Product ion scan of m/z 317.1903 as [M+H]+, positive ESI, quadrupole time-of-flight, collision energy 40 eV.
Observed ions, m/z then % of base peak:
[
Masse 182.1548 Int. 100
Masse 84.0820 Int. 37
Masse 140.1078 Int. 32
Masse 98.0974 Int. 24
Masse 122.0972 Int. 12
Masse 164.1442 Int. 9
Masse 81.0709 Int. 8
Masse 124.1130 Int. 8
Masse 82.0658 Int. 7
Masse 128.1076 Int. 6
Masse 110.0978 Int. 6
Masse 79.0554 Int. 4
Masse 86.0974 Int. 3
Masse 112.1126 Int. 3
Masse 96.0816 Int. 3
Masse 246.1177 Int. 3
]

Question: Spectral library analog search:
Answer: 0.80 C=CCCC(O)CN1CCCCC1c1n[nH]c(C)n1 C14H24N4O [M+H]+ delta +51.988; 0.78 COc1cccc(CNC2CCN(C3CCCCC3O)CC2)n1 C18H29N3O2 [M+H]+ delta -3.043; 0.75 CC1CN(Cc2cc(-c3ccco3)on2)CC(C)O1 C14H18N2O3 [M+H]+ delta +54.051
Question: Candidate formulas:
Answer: C15H28N2O3S (+3.0 ppm), C13H25FN6S (-4.8 ppm), C15H28F4S (-5.6 ppm), C20H28OS (-9.7 ppm); 22 CHNOPSFCl formulas within 10 ppm
Question: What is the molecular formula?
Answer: C15H28N2O3S
Question: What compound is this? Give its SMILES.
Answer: C=CCCC(O)CN1CCC(S(=O)(=O)N2CCCC2)CC1
